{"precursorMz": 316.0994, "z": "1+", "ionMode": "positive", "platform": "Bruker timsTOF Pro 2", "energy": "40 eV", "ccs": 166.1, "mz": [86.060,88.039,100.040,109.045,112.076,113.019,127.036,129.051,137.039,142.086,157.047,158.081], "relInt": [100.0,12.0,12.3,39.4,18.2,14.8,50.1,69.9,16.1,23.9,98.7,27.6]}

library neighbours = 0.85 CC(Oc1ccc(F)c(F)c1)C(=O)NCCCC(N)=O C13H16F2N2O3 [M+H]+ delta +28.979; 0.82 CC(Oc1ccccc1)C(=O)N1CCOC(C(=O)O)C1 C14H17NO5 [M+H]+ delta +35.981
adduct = [M+H]+
neutral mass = 315.0918
formula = C14H15F2NO5
name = 4-[2-(3,4-difluorophenoxy)propanoyl]morpholine-2-carboxylic acid
smiles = CC(Oc1ccc(F)c(F)c1)C(=O)N1CCOC(C(=O)O)C1
